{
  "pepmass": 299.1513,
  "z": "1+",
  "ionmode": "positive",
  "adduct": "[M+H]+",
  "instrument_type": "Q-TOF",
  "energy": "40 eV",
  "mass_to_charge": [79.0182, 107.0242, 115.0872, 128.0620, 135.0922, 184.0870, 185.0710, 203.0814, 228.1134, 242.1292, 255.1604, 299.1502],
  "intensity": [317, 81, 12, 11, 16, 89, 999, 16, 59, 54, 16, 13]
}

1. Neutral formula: C16H18N4O2
2. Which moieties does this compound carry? amide; lactam; benzene ring; piperazine; pyrazole
3. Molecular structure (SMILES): C1CN(C(=O)c2cc(Cc3ccccc3)n[nH]2)CC(=O)N1C
4. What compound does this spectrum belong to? 4-(3-benzyl-1H-pyrazole-5-carbonyl)-1-methylpiperazin-2-one
